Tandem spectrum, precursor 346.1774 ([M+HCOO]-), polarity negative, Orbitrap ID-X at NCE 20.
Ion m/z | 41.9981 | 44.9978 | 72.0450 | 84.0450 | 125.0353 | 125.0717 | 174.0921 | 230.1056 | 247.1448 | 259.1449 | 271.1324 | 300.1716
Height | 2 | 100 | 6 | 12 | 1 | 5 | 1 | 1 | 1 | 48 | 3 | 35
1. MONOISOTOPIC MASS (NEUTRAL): 301.1790
2. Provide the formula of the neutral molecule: C17H23N3O2
3. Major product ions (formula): 300.1716 C17H22N3O2-, 84.0450 C4H6NO-, 72.0450 C3H6NO-
4. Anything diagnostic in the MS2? 41.9981 = cyanate
5. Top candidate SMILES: c1(CC)onc(C)c1NC(=O)NC(C)c1cc(C)cc(C)c1
